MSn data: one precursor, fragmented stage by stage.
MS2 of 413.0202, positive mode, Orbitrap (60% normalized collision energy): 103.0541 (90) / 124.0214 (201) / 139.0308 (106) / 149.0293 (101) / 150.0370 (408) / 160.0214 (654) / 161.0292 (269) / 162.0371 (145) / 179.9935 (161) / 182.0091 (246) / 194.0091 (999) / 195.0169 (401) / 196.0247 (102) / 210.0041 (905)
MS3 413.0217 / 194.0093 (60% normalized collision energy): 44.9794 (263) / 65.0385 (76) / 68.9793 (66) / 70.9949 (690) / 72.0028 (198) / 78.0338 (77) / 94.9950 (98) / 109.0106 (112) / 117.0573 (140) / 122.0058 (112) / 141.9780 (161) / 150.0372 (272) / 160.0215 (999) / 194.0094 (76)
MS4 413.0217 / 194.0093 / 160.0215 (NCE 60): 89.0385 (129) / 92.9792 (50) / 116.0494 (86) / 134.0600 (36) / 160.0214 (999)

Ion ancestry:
C17H18ClN2O2S3+, minus C8H10ClNO2S gives C9H8NS2+, minus H2S gives C9H6NS+
Question: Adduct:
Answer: [M+H]+
Question: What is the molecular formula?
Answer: C17H17ClN2O2S3
Question: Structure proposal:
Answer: C(Cc1ccc(Cl)cc1)NS(=O)(=O)c1cc(-c2nc(C)cs2)sc1C
